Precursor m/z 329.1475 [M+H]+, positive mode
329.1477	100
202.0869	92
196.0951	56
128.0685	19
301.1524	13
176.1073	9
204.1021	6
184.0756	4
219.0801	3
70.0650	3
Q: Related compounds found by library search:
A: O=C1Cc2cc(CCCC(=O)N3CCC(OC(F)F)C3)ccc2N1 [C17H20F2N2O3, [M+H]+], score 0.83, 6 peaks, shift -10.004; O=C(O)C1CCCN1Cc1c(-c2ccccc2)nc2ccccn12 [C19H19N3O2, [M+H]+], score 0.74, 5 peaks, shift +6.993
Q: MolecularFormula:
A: C16H19F3N2O2
Q: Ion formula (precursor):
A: C16H20F3N2O2+
Q: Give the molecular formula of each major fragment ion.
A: 301.1524 C15H20F3N2O+; 202.0869 C12H12NO2+; 196.0951 C8H13F3NO+; 176.1073 C11H14NO+; 128.0685 C4H9F3N+
Q: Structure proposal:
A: CN(CCC(F)(F)F)C(=O)CCCc1ccc2c(c1)CC(=O)N2
Q: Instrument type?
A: Bruker timsTOF Pro 2
Q: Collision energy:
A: 20 eV
Q: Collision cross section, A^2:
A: 171.7
